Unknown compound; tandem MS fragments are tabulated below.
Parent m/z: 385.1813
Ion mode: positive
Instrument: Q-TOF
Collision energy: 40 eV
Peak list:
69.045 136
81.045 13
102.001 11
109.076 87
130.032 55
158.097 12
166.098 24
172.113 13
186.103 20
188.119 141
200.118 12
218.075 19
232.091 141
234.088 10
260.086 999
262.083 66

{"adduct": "[M+H]+", "formula": "C19H24N6OS", "smiles": "Cc1ccc(C)c(-n2c(C)nnc2SCC(=O)NCCCn2cccn2)c1"}
